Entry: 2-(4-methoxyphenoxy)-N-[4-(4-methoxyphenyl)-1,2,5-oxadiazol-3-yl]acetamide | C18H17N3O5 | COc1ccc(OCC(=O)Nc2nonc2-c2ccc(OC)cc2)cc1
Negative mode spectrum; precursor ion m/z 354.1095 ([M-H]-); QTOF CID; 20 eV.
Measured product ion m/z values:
98.0124:31 108.0217:100 123.0454:77 146.0254:3 161.0477:2 205.0627:39 221.0570:28 354.1106:70
Collision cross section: 181.7
